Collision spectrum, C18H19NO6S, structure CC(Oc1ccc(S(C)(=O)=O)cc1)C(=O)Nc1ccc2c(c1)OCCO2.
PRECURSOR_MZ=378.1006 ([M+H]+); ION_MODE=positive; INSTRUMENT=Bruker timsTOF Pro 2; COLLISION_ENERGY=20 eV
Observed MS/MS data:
strong (>30%): 152.0714 [C8H10NO2+] 206.0819 [C11H12NO3+] 378.1019 [C18H20NO6S+]
medium (5-30%): 178.0870 [C10H12NO2+] 199.0432 [C9H11O3S+]
weak (<5%): 161.0605 [C10H9O2+] 163.0756
Collision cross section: 196.9
